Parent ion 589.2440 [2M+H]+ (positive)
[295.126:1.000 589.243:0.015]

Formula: C15H16F2N2O2
Instrument: Bruker timsTOF Pro 2
Collision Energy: 20 eV
Ccs: 220.3
